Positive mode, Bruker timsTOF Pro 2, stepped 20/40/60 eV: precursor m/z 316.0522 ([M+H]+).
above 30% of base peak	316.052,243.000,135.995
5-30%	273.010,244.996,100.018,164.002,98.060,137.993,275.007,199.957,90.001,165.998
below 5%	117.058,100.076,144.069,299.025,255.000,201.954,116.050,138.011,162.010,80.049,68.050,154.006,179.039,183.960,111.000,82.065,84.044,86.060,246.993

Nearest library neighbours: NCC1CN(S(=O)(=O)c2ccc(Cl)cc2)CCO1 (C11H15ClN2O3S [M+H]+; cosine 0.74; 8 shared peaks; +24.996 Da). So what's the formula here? C12H14ClN3O3S. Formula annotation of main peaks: 273.010 C10H10ClN2O3S+; 243.000 C9H8ClN2O2S+; 135.995 C7H3ClN+; 100.018 C7H2N+; 98.060 C5H8NO+. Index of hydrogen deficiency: 7. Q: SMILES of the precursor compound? N#Cc1c(Cl)cccc1S(=O)(=O)N1CCOC(CN)C1.
